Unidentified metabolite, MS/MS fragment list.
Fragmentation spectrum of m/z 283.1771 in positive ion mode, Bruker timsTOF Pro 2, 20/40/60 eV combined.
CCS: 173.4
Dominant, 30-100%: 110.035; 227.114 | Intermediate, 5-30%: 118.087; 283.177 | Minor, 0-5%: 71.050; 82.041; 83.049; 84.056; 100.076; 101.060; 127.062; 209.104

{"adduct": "[M+H]+", "fragments": "227.114 C9H15N4O3+; 118.087 C5H12NO2+; 110.035 C4H4N3O+; 101.060 C5H9O2+; 83.049 C5H7O+", "formula": "C13H22N4O3", "rdbe": "5", "groups": "alcohol; urea; pyrazole", "smiles": "CC(C)(C)n1cc(NC(=O)NC2(CO)CCOC2)cn1"}
